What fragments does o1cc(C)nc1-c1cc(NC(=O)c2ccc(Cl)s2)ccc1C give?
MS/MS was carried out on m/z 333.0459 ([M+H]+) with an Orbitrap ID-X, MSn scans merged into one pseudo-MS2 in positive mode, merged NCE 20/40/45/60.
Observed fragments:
m/z	72.9839	81.9871	91.0541	116.9559	117.0572	144.0807	144.9507	159.0916	172.0757	187.0864	215.0815	333.0458
rel_int	84	3	3	12	2	2	100	7	7	21	4	31
assignment	-	C4H2S+	C7H7+	C4H2ClS+	C8H7N+	C10H10N+	C5H2ClOS+	C10H11N2+	C11H10NO+	C11H11N2O+	C12H11N2O2+	C16H14ClN2O2S+
